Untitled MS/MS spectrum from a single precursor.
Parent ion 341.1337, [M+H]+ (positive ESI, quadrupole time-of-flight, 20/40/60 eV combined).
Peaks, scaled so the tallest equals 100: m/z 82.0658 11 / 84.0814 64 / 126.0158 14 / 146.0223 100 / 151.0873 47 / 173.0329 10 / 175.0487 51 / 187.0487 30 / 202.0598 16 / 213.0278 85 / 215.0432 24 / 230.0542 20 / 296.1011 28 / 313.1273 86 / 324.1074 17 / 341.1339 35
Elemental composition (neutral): C14H15F3N6O. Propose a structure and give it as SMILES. NC1CCCN(C(=O)c2cn(-c3ccc(C(F)(F)F)cn3)nn2)C1.
